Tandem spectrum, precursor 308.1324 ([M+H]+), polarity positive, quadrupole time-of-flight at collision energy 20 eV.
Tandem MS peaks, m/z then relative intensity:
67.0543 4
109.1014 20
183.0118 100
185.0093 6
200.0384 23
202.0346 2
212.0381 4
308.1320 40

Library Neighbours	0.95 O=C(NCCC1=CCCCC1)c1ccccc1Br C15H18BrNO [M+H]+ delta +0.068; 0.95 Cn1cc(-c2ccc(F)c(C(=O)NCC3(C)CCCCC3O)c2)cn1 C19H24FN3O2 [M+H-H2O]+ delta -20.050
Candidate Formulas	C13H22FNO4S (-0.8 ppm), C16H21NO3S (+3.0 ppm), C13H20ClF2N3O (-3.8 ppm), C10H21ClF3N3O2 (-7.5 ppm), C9H18FN7O2S (+8.0 ppm); 30 CHNOPSFCl formulas within 10 ppm
Formula	C16H21NO3S
Fragments	212.0381 C9H10NO3S+; 200.0384 C8H10NO3S+; 183.0118 C8H7O3S+; 109.1014 C8H13+; 67.0543 C5H7+
Smiles	CS(=O)(=O)c1ccccc1C(=O)NCCC1=CCCCC1
